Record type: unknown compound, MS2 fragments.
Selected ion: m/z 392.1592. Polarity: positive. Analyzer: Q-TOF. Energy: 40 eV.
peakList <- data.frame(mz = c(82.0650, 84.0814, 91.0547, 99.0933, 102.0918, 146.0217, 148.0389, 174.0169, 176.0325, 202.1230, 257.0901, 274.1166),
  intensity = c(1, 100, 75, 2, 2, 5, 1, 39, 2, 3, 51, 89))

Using [M+H]+, the arithmetic 392.1592 - 1.0073 gives 391.1519 Da for M.
112 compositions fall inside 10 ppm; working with C20H20F3N3O2 (+3.0 ppm; RDBE 11).
Interpreting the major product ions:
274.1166 C12H15F3N3O+, loss of C8H6O
257.0901 C12H12F3N2O+, loss of C8H9NO
174.0169 C7H3F3NO+, loss of C13H18N2O
146.0217 C6H3F3N+, loss of C14H18N2O2
91.0547 C7H7+, loss of C13H14F3N3O2; benzyl/tropylium
84.0814 C5H10N+, loss of C15H11F3N2O2; tetrahydropyridinium (piperidine type)
Identified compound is N-[1-(2-phenylacetyl)piperidin-3-yl]-2-(trifluoromethyl)pyridine-3-carboxamide; C20H20F3N3O2; C1C(NC(=O)c2cccnc2C(F)(F)F)CCCN1C(=O)Cc1ccccc1
Note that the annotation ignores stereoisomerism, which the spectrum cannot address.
